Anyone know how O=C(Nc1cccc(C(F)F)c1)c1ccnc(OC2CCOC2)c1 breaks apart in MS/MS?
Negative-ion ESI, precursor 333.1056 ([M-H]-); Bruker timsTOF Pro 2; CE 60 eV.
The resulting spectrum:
strong (>30%): 93.021 [C5H3NO-] 94.029 [C5H4NO-]
medium (5-30%): 106.065 [C7H8N-] 119.026 134.062 [C8H8NO-] 164.070 [C9H10NO2-]
weak (<5%): 66.034 [C4H4N-] 100.018 [C7H2N-] 121.033 [C7H4FN-] 128.014 [C8H2NO-] 148.021 [C8H3FNO-] 180.045 [C12H6NO-]
